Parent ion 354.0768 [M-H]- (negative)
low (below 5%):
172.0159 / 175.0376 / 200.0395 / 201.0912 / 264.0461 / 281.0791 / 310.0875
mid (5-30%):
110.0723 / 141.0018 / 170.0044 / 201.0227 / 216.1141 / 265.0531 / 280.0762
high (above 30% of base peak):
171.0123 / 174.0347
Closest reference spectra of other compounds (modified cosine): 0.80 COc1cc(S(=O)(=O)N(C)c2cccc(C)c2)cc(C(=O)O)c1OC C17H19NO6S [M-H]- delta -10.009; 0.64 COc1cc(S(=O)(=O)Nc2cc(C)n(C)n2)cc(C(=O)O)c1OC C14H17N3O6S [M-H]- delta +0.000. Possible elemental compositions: C14H17N3O6S (+0.8 ppm), C14H15ClFN5O3 (-1.9 ppm), C15H10FN7O3 (+3.3 ppm), C8H18F4N5O2PS (-4.0 ppm), C10H19ClN5O5P (+8.0 ppm); 111 CHNOPSFCl formulas within 10 ppm. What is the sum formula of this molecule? C14H17N3O6S. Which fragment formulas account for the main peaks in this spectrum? 280.0762 C12H14N3O3S-; 201.0227 C8H9O4S-; 200.0395 C8H10NO3S-; 171.0123 C7H7O3S-; 110.0723 C5H8N3-. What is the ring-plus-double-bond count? 8. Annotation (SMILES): COc1cc(S(=O)(=O)N(C)c2ccn(C)n2)cc(C(=O)O)c1OC. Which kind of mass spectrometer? Bruker timsTOF Pro 2. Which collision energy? 20 eV. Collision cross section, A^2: 185.9.
